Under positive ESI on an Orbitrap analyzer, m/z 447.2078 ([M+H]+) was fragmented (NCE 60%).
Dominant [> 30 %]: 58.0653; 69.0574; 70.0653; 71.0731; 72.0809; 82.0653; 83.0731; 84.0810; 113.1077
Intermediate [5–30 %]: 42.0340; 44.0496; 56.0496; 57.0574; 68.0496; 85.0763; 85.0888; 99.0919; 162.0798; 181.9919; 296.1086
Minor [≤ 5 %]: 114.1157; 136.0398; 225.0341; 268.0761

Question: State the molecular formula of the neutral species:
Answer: C22H30N4O4S
Question: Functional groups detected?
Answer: tertiary amine; sulfonamide; urea; benzene ring
Question: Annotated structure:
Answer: Cc1ccccc1OCCNC(=O)Nc1cccc(S(=O)(=O)N2CCCN(C)CC2)c1
